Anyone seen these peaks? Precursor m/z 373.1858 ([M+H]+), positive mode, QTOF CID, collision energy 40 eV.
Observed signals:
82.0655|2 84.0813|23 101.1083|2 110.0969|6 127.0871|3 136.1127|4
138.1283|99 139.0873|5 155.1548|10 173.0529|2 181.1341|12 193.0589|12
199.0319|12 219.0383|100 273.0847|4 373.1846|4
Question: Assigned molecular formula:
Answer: C17H23F3N4O2
Question: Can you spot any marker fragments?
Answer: 84.0813 = tetrahydropyridinium (piperidine type)
Question: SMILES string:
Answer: COc1cc(C(F)(F)F)ncc1NC(=O)NC1CCN(CC2CC2)CC1
